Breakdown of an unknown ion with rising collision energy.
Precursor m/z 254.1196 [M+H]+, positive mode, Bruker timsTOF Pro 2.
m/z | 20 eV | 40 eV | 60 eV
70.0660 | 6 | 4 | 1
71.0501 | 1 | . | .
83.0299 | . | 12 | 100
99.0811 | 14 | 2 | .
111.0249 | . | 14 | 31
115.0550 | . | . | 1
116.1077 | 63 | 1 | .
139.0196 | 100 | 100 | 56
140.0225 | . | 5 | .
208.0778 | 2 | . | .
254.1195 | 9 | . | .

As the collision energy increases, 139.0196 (C7H4FO2+) gives way to 83.0299 (C5H4F+) as the dominant ion.
{"formula": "C13H16FNO3", "smiles": "CCOC1CC(NC(=O)c2ccc(F)cc2O)C1"}
